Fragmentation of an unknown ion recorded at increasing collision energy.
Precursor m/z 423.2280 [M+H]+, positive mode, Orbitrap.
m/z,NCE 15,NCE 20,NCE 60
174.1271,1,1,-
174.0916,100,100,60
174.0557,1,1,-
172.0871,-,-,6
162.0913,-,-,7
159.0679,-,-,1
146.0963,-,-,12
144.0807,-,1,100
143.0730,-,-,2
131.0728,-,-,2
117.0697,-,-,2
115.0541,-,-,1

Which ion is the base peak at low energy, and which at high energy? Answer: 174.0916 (C11H12NO+) and 144.0807 (C10H10N+), respectively.
fragments	174.0916 C11H12NO+, 146.0963 C10H12N+, 144.0807 C10H10N+
formula	C25H30N2O4
class	Piperidines / Phenylpiperidines
smiles	C(C)OC1CCN(Cc2c(OC)cc(C)c3[nH]ccc23)C(c2ccc(C(=O)O)cc2)C1
name	Iptacopan
